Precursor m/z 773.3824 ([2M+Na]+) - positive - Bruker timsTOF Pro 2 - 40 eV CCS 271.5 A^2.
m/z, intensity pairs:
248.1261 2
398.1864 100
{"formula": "C20H26FN3O3", "smiles": "CCC1(CO)CCN(C(=O)CCc2nc(-c3ccc(F)c(C)c3)no2)CC1"}
